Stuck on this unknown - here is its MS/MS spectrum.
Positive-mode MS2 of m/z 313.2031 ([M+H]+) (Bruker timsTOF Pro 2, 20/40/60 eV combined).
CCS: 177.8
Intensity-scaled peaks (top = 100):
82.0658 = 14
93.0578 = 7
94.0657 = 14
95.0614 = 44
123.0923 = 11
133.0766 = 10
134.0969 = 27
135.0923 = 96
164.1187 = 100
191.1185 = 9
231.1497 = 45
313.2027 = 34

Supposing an [M+H]+ ion, M works out to 313.2031 - 1.0073 = 312.1958 Da.
formula_candidates=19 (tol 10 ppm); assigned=C18H24N4O; error=+2.6 ppm; rdbe=9
Explained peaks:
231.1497 C14H19N2O+, loss of C4H6N2
164.1187 C9H14N3+, loss of C9H11NO
135.0923 C8H11N2+, loss of C10H14N2O
134.0969 C9H12N+, loss of C9H13N3O
133.0766 C8H9N2+, loss of C10H16N2O
123.0923 C7H11N2+, loss of C11H14N2O
95.0614 C5H7N2+, loss of C13H18N2O
94.0657 C6H8N+, loss of C12H17N3O
82.0658 C5H8N+, loss of C13H17N3O
Cleaved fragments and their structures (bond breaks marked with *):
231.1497 *C1CCCN1CC(=O)Nc1cc(C)cc(C)c1
164.1187 *CN1CCCC1c1ccnn1C
135.0923 *CCCC(*)c1ccnn1C
133.0766 *CCCC(*)c1ccnn1C
Answer: C18H24N4O, Cc1cc(C)cc(NC(=O)CN2CCCC2c2ccnn2C)c1
